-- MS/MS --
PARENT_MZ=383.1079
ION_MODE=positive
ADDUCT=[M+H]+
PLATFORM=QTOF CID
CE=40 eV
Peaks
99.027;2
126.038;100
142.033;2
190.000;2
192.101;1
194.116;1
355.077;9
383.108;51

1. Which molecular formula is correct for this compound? C15H21F3N2O2S2
2. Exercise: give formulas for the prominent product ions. 355.077 C13H18F3N2O2S2+
3. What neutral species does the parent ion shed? C2H4 (ethylene) to 355.077
4. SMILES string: C1CCC12CN(S(=O)(=O)CCc1scnc1C)CCC2C(F)(F)F
